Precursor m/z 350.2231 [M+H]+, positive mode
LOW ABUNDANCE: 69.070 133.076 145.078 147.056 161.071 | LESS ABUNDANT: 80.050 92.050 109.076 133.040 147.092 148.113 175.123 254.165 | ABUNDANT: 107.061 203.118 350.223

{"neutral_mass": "349.2154", "candidate_formulas": "C22H27N3O (+1.2 ppm), C17H27F4N3 (+4.9 ppm), C18H33ClFNO2 (-7.3 ppm), C16H32ClN3O3 (+7.5 ppm); 20 CHNOPSFCl formulas within 10 ppm", "formula": "C22H27N3O", "precursor_ion": "C22H28N3O+", "fragments": "254.165 C16H20N3+; 203.118 C12H15N2O+; 148.113 C10H14N+; 107.061 C6H7N2+; 80.050 C5H6N+", "smiles": "CC(C(=O)Nc1ncccc1CN1CCc2ccccc2CC1)C1CC1", "name": "2-cyclopropyl-N-{3-[(2,3,4,5-tetrahydro-1H-3-benzazepin-3-yl)methyl]pyridin-2-yl}propanamide", "instrument": "Bruker timsTOF Pro 2", "collision_energy": "stepped 20/40/60 eV", "ccs": "187.5"}
